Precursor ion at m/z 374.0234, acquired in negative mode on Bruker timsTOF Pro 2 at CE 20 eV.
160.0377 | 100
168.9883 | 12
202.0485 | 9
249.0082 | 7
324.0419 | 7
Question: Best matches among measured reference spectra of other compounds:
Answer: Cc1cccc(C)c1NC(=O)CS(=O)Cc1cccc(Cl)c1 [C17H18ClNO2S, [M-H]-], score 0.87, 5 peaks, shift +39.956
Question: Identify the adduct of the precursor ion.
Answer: [M-H]-
Question: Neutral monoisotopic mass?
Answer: 375.0308
Question: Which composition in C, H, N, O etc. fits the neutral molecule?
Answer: C16H13ClF3NO2S
Question: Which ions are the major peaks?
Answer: 202.0485 C9H7F3NO-, 168.9883 C8H6ClS-, 160.0377 C7H5F3N-
Question: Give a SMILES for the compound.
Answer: O=C(CS(=O)Cc1ccc(Cl)cc1)Nc1ccc(C(F)(F)F)cc1
Question: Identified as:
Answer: 2-[(4-chlorophenyl)methanesulfinyl]-N-[4-(trifluoromethyl)phenyl]acetamide
